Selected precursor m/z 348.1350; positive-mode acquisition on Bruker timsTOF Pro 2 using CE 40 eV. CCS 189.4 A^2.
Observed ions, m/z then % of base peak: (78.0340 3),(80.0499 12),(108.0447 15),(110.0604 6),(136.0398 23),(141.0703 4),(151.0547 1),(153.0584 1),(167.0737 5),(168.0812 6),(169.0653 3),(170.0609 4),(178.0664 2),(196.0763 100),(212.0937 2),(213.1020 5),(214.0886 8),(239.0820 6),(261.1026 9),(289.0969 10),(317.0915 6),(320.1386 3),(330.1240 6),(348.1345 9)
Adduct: [M+H]+. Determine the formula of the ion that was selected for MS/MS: C20H18N3O3+. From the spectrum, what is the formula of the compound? C20H17N3O3. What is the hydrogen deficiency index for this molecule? 14. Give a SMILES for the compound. c1cc2c(cc1-c1cccc(NC(=O)c3ccn(C)c(=O)c3)n1)CCO2.
